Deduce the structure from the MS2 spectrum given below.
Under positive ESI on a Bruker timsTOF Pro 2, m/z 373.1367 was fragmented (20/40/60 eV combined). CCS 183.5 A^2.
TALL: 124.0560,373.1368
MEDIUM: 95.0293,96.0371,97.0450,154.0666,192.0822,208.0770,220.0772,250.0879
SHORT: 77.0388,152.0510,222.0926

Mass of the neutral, [M+H]+ basis: 373.1367 - 1.0073 = 372.1294 Da
Even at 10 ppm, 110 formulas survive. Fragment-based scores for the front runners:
C17H19F3N2O4 -0.7 ppm, 100%
C20H18F2N2O3 +2.4 ppm, 100%
C12H17FN8O5 -3.1 ppm, 100%
C10H16F4N8O3 +3.4 ppm, 100%
The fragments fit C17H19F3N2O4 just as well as C20H18F2N2O3, but the true formula is C20H18F2N2O3 (+2.4 ppm, RDBE 12).
How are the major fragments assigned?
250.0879 C13H13FNO3+, loss of C7H6FN
220.0772 C12H11FNO2+, loss of C8H8FNO
208.0770 C11H11FNO2+, loss of C9H8FNO
192.0822 C11H11FNO+, loss of C9H8FNO2
154.0666 C8H9FNO+, loss of C12H10FNO2
124.0560 C7H7FN+, loss of C13H12FNO3
97.0450 C6H6F+, loss of C14H13FN2O3
96.0371 C6H5F+, loss of C14H14FN2O3
95.0293 C6H4F+, loss of C14H15FN2O3
Parts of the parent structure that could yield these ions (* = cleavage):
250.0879 *C(=O)CCC(*)C(=O)N1CCOc2cccc(F)c21
220.0772 *C(=O)C1CCC(=O)N(c2cccc(F)c2)C1
192.0822 *C1CCC(=O)N(c2cccc(F)c2)C1
154.0666 *N1CCOc2cccc(F)c21
Conclusion: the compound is O=C1CCC(C(=O)N2CCOc3cccc(F)c32)CN1c1cccc(F)c1, formula C20H18F2N2O3.
